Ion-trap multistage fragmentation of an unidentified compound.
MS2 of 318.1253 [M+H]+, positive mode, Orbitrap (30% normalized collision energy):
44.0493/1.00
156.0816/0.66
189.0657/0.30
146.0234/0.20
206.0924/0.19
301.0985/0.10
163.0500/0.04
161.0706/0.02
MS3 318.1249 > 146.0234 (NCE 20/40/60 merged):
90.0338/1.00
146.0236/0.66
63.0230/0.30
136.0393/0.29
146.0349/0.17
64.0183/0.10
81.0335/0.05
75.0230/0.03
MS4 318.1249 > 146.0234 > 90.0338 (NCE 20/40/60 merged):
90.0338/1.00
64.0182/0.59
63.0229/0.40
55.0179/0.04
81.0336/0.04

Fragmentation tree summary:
C16H17FN3O3+ -(C8H13FN2O)-> C8H4NO2+ -(C2O2)-> C6H4N+
- Predicted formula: C16H16FN3O3
- Predicted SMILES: NC(=O)c1cccc(NC(=O)NCCOc2ccc(F)cc2)c1
